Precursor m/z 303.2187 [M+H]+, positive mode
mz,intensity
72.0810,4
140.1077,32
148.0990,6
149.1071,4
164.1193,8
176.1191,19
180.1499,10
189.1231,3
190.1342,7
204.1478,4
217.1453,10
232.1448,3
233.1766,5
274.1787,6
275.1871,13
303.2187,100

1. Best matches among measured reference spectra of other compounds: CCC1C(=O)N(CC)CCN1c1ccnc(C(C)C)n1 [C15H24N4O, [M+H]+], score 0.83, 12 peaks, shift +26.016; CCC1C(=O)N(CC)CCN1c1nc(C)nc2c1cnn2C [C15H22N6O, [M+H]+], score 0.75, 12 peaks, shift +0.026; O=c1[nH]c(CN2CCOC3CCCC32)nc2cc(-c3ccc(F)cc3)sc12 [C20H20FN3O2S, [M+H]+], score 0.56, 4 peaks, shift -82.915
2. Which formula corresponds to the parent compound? C17H26N4O
3. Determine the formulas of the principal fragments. 275.1871 C15H23N4O+, 176.1191 C10H14N3+, 140.1077 C8H14NO+
4. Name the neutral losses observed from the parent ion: C2H4 (ethylene) to 275.1871
5. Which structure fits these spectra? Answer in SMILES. CCC1C(=O)N(CC)CCN1c1ccnc(C2CCCC2)n1
6. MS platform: Bruker timsTOF Pro 2
7. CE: 40 eV
8. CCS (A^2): 179.0
